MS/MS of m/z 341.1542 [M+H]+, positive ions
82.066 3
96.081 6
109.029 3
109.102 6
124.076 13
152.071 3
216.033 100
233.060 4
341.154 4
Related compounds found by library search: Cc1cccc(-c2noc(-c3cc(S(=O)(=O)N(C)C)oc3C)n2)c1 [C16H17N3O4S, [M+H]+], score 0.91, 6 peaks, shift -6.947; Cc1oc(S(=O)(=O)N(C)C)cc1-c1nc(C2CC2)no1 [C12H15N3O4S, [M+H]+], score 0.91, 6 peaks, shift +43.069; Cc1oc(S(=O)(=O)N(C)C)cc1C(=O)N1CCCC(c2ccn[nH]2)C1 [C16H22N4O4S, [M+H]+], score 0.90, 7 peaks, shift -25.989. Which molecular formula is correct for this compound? C16H24N2O4S. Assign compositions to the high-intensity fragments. 216.033 C8H10NO4S+, 152.071 C8H10NO2+, 124.076 C7H10NO+, 109.102 C8H13+, 109.029 C6H5O2+, 96.081 C6H10N+. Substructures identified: amide; sulfonamide; pyrrolidine; furan. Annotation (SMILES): Cc1oc(S(=O)(=O)N(C)C)cc1C(=O)N1CCC2CCCCC21. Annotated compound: N,N,5-trimethyl-4-(octahydro-1H-indole-1-carbonyl)furan-2-sulfonamide. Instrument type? Bruker timsTOF Pro 2. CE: 40 eV. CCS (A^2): 184.5.
